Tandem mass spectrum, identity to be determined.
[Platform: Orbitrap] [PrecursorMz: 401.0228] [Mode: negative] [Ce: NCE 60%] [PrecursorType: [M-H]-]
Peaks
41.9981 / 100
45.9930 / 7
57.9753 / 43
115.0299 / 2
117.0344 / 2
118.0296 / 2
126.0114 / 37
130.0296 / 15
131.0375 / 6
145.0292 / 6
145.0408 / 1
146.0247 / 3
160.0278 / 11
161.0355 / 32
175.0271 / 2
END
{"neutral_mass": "402.0302", "precursor_ion": "C16H10ClN6O3S-", "fragments": "57.9753 CNS-, 45.9930 NO2-, 41.9981 CNO-", "diagnostic_ions": "41.9981 = cyanate", "formula": "C16H11ClN6O3S", "rdbe": "14", "groups": "nitro; benzene ring; pyrazole; aryl chloride", "smiles": "c1cc([N+](=O)[O-])ccc1-c1[nH]n(C(N)=S)c(=O)c1N=Nc1cccc(Cl)c1"}
